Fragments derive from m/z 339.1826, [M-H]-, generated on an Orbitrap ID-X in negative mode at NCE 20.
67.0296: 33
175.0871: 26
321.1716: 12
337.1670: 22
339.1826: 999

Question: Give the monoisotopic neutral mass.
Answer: 340.1899
Question: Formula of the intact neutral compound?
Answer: C19H24N4O2
Question: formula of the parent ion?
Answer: C19H23N4O2-
Question: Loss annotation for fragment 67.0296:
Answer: C16H20N2O2
Question: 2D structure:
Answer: O=C(NC1CC(Cn2cccn2)CC1O)c1ccc(C2CCC2)nc1
